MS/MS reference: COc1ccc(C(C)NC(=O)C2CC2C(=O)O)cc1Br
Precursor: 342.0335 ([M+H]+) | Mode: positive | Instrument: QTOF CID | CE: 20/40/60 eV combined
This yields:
78.047:3[C6H6+] 91.055:14[C7H7+] 103.055:2[C8H7+] 104.063:2[C8H8+] 112.039:3[C5H6NO2+] 113.023:3[C5H5O3+] 119.049:19 130.050:3[C5H8NO3+] 134.073:47[C9H10O+] 197.968:3[C8H7BrO+] 212.991:100[C9H10BrO+]
CCS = 177.0
